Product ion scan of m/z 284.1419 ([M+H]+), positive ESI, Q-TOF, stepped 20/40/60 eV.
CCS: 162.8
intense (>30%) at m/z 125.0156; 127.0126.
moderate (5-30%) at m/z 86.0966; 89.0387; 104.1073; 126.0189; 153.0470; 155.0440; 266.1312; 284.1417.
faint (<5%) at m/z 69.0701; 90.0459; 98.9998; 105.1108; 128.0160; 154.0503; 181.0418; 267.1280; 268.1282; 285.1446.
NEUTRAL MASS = 283.1339
PRECURSOR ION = C15H23ClNO2+
FRAGMENTS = 266.1312 C15H21ClNO+; 153.0470 C9H10Cl+; 125.0156 C7H6Cl+; 104.1073 C5H14NO+; 89.0387 C7H5+; 86.0966 C5H12N+
NEUTRAL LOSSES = H2O (water) to 266.1312
DIAGNOSTIC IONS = 125.0156 = chlorobenzyl
FORMULA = C15H22ClNO2
RDBE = 5
GROUPS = amide; alcohol; benzene ring; aryl chloride
SMILES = CC(Cc1cccc(Cl)c1)C(=O)NCC(C)(C)CO
NAME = 3-(3-chlorophenyl)-N-(3-hydroxy-2,2-dimethylpropyl)-2-methylpropanamide
